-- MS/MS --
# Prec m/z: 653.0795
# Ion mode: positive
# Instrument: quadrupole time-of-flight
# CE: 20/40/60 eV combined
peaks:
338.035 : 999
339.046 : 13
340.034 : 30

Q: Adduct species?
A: [2M+Na]+
Q: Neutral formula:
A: C12H14ClN3O3S
